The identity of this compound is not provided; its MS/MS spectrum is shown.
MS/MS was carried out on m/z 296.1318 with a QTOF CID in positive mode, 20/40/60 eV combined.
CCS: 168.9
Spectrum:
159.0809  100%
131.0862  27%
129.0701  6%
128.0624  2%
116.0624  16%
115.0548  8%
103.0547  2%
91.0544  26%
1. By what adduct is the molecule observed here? [M+H]+
2. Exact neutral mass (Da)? 295.1242
3. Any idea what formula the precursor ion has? C15H22NO3S+
4. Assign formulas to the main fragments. 159.0809 C11H11O+; 131.0862 C10H11+; 129.0701 C10H9+; 116.0624 C9H8+; 115.0548 C9H7+; 91.0544 C7H7+
5. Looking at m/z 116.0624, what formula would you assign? C9H8+
6. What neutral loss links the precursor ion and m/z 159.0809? C4H11NO2S
7. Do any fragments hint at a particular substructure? 91.0544 = benzyl/tropylium
8. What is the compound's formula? C15H21NO3S
9. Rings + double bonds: 6
10. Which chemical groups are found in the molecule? amide; benzene ring
11. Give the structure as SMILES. CCS(=O)(=O)CCNC(=O)c1ccc(C)c2c1CCC2
12. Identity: N-[2-(ethanesulfonyl)ethyl]-7-methyl-2,3-dihydro-1H-indene-4-carboxamide
